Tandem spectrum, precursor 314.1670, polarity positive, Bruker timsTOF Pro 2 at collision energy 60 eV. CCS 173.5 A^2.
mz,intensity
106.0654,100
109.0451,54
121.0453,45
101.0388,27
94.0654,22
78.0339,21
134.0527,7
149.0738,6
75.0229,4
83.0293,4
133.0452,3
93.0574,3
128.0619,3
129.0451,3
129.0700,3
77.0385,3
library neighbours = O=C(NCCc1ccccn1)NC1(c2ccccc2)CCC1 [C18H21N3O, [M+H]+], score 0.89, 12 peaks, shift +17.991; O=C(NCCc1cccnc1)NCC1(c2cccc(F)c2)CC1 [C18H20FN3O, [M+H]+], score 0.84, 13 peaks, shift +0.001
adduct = [M+H]+
neutral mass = 313.1590
candidate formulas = C18H20FN3O (+2.2 ppm), C17H25ClFNO (-3.7 ppm), C14H26ClF2NO2 (-7.3 ppm); 27 CHNOPSFCl formulas within 10 ppm
formula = C18H20FN3O
fragments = 121.0453 C8H6F+, 109.0451 C7H6F+, 106.0654 C7H8N+, 101.0388 C8H5+, 94.0654 C6H8N+
diagnostic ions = 109.0451 = fluorobenzyl
smiles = O=C(NCCc1ccccn1)NC1(c2ccc(F)cc2)CCC1
